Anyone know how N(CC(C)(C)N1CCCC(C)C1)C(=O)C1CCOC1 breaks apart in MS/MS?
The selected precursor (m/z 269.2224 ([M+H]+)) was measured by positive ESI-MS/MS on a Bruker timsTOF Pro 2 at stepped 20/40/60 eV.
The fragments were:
269.2228 100 C15H29N2O2+
170.1185 62 C9H16NO2+
72.0812 32 C4H10N+
100.1130 30 C6H14N+
99.0450 9 C5H7O2+
71.0496 4 C4H7O+
152.1081 2 C9H14NO+
Collision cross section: 164.4
